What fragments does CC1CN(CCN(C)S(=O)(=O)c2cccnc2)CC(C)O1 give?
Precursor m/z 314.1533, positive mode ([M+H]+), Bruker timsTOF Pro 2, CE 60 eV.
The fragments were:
70.0648 = 15 C4H8N+
78.0336 = 100 C5H4N+
84.0805 = 18 C5H10N+
85.0754 = 6 C4H9N2+
96.0804 = 4 C6H10N+
110.0965 = 9 C7H12N+
128.1071 = 29 C7H14NO+
142.1230 = 5 C8H16NO+
CCS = 170.2
